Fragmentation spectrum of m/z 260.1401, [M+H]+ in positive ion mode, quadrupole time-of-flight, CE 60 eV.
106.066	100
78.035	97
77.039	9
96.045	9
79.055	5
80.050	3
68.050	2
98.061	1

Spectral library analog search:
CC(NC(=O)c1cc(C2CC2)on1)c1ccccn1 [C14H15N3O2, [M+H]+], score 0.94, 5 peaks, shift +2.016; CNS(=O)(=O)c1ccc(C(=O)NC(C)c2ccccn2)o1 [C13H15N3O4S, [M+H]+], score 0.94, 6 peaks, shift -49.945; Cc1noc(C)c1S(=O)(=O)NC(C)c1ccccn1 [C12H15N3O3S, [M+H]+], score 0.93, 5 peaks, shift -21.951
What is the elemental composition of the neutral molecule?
C14H17N3O2
Which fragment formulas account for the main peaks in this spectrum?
106.066 C7H8N+; 96.045 C5H6NO+; 80.050 C5H6N+; 78.035 C5H4N+; 77.039 C6H5+
Functional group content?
amide, pyridine
Structure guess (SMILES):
c1(C)nc(C)oc1C(=O)N(C)C(C)c1ccccn1
